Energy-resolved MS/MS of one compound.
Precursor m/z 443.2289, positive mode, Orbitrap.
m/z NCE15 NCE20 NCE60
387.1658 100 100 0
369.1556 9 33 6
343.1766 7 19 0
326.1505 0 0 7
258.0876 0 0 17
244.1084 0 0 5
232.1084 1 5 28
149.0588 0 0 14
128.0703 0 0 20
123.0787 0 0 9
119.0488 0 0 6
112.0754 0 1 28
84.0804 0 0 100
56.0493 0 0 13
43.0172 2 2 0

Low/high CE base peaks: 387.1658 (C19H23N4O5+) / 84.0804 (C5H10N+).
Identify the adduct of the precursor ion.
[M+H]+
MS2 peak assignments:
387.1658 C19H23N4O5+, 369.1556 C19H21N4O4+, 343.1766 C18H23N4O3+, 258.0876 C13H12N3O3+, 232.1084 C12H14N3O2+, 128.0703 C6H10NO2+, 112.0754 C6H10NO+, 84.0804 C5H10N+
Formula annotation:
C23H30N4O5
Proposed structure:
CC(C)(C)OC(=O)N1CCCC(C(=O)Nc2cnn(CC3COc4ccccc4O3)c2)C1
